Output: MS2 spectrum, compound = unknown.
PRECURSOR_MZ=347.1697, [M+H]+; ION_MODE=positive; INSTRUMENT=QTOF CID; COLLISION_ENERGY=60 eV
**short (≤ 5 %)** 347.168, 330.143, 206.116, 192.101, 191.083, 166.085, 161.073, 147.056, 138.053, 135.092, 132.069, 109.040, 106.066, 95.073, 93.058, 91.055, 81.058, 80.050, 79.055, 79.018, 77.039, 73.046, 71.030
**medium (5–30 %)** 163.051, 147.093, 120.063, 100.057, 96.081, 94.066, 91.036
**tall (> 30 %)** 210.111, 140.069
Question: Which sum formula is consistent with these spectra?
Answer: C15H21F3N4O2
Question: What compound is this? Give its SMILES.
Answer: NC(=O)c1cc2n(n1)CC1(CCN(CCCC(F)(F)F)CC1)OC2
